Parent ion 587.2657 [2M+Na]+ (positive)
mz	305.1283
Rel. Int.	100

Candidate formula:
C14H19FN2O3
Instrument:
Bruker timsTOF Pro 2
Energy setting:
40 eV
Collision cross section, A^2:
233.7
